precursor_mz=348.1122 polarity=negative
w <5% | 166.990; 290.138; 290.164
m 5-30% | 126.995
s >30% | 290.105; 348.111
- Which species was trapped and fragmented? [M-H]-
- Top-ranked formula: C17H20ClN3O3
- Lost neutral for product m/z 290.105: C2H2O2
- What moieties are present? amide, benzene ring, pyrazole, aryl chloride
- Putative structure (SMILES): O=C(COc1ccc(Cl)cc1)Nc1cnn(CC2CCOCC2)c1
- Instrument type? Orbitrap ID-X
- Collision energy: NCE 20%
